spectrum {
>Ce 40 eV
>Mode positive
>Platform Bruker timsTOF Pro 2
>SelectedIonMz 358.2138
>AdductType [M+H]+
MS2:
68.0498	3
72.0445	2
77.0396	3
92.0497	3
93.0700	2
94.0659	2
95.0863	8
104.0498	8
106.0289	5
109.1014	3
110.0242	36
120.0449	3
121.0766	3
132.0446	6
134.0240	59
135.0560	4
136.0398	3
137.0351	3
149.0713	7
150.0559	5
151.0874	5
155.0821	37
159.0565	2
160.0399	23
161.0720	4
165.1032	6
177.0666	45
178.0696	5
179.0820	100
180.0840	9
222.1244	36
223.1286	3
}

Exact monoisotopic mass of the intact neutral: 357.2052
Formula, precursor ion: C20H28N3O3+
Interpreted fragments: 179.0820 C9H11N2O2+; 177.0666 C9H9N2O2+; 134.0240 C7H4NO2+
Fragment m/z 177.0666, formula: C9H9N2O2+
Identify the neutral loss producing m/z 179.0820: C11H17NO
Which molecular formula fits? C20H27N3O3
rdbe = 9
Groups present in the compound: amide, pyrrolidine
Best-matching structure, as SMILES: CN(C)C(=O)c1ncoc1C1C2CC1N(C(=O)CC(C1CC1)C1CC1)C2
Name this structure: 5-[2-(3,3-dicyclopropylpropanoyl)-2-azabicyclo[2.1.1]hexan-5-yl]-N,N-dimethyl-1,3-oxazole-4-carboxamide
